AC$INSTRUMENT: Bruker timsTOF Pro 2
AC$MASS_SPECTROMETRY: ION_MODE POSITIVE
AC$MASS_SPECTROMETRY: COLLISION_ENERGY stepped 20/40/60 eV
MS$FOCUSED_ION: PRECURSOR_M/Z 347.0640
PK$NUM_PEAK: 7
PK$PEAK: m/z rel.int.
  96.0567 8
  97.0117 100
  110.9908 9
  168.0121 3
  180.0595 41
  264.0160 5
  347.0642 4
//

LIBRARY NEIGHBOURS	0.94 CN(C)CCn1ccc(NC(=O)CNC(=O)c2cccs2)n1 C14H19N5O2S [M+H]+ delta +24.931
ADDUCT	[M+H]+
CANDIDATE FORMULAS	C12H15N2O8P (+0.4 ppm), C15H14N4O2S2 (+2.6 ppm), C16H14ClF3O3 (-4.7 ppm), C9H19ClN4O4S2 (+9.0 ppm); 127 CHNOPSFCl formulas within 10 ppm
FORMULA	C15H14N4O2S2
SMILES	O=C(CNC(=O)c1ccsc1)Nc1ccnn1Cc1ccsc1
